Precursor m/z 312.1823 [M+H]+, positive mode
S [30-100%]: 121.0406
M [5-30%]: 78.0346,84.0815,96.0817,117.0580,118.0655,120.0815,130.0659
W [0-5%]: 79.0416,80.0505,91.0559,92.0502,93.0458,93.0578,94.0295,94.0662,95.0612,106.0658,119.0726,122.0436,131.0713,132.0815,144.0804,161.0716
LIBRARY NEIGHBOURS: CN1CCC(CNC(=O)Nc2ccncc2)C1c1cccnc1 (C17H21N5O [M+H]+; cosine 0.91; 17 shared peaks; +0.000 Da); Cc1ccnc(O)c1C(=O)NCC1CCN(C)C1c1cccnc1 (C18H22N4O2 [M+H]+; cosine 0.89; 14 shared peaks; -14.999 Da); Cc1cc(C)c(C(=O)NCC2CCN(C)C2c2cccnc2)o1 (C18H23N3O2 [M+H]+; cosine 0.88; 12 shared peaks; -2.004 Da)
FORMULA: C17H21N5O
SMILES: CN1CCC(CNC(=O)Nc2cccnc2)C1c1cccnc1
NAME: 3-{[(2R,3S)-1-methyl-2-(pyridin-3-yl)pyrrolidin-3-yl]methyl}-1-(pyridin-3-yl)urea
INSTRUMENT: Bruker timsTOF Pro 2
COLLISION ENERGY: 60 eV
CCS: 176.7
